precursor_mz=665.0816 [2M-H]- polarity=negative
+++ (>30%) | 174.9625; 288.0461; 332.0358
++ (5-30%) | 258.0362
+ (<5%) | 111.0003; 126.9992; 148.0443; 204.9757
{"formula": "C13H16ClNO5S", "groups": "carboxylic acid; methoxy; sulfonamide; benzene ring; pyrrolidine; aryl chloride", "smiles": "COc1c(C(=O)O)cc(Cl)cc1S(=O)(=O)N1CCC(C)C1", "instrument": "Bruker timsTOF Pro 2", "collision_energy": "stepped 20/40/60 eV", "ccs": "231.1"}
